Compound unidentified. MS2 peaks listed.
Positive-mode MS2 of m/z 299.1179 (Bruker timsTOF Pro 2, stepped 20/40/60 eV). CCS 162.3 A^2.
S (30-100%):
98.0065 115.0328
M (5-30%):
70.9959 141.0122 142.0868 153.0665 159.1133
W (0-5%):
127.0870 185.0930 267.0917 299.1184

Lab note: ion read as [M+H]+, so M = 299.1179 - 1.0073 = 298.1106 Da.
The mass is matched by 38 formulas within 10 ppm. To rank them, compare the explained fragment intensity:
C12H18N4O3S +2.2 ppm, 98%
C9H19FN4O4S -1.6 ppm, 93%
C10H23N2O4PS -3.3 ppm, 93%
C7H19ClN8OS +5.1 ppm, 77%
Assigned: C12H18N4O3S; ppm error +2.2; rings + double bonds 6.
The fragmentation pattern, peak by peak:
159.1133 C7H15N2O2+, loss of C5H4N2OS
153.0665 C7H9N2O2+, loss of C5H10N2OS
142.0868 C7H12NO2+, loss of C5H7N3OS
115.0328 C4H7N2S+, loss of C8H12N2O3
98.0065 C4H4NS+, loss of C8H15N3O3
Substructures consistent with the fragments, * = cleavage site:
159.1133 *NC1CCCN(C(=O)OC)C1
153.0665 *C(=O)NC1CCCN(C(*)=O)C1
142.0868 *C1CCCN(C(=O)OC)C1
115.0328 *NCc1cscn1
We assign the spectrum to methyl 3-({[(1,3-thiazol-4-yl)methyl]carbamoyl}amino)piperidine-1-carboxylate, formula C12H18N4O3S, SMILES COC(=O)N1CCCC(NC(=O)NCc2cscn2)C1.
